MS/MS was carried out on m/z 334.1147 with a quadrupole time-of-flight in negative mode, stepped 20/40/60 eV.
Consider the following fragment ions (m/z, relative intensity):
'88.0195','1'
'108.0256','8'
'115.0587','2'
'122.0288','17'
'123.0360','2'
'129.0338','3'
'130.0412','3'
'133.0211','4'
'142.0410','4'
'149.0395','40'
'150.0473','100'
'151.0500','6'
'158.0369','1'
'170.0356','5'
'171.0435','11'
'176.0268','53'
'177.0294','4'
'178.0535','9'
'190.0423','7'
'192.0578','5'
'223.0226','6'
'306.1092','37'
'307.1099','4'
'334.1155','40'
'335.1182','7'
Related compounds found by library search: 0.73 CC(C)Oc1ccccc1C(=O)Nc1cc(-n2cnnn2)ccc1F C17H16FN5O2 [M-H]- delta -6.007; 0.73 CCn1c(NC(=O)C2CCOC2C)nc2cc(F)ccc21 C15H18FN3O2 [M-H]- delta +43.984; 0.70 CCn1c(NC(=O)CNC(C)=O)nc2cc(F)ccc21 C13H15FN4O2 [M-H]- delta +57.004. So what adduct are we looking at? [M-H]-. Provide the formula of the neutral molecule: C15H18FN5OS. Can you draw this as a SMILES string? C1CCCC1CSCC(=O)Nc1cc(-n2cnnn2)ccc1F. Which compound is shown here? 2-[(cyclopentylmethyl)sulfanyl]-N-[2-fluoro-5-(1H-1,2,3,4-tetrazol-1-yl)phenyl]acetamide.
